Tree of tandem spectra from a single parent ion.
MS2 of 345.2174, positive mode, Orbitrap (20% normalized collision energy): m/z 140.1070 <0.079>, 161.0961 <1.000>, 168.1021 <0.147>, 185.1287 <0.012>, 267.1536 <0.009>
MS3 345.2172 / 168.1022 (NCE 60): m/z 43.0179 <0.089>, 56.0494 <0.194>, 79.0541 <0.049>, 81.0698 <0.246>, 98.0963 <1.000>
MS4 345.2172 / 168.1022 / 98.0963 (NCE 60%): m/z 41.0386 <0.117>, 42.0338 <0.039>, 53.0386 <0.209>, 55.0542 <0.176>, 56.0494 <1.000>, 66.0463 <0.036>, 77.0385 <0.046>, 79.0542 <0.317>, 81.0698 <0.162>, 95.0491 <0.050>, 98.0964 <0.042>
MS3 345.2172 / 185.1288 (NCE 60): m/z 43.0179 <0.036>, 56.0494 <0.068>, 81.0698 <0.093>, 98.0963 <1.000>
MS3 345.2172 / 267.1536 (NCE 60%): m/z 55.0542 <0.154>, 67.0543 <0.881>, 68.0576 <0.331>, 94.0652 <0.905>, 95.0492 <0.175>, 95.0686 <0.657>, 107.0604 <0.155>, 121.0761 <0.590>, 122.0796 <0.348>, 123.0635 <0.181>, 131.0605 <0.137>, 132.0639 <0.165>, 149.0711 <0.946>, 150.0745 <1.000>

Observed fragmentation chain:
C20H29N2O3+, minus C11H15NO gives C9H14NO2+, minus C3H2O2 gives C6H12N+
C20H29N2O3+, minus C11H12O gives C9H17N2O2+
Q: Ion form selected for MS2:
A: [M+H]+
Q: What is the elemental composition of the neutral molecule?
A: C20H28N2O3
Q: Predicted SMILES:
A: CCc1cccc2c1OCCC2NC(=O)C1(NC(C)=O)CCCCC1
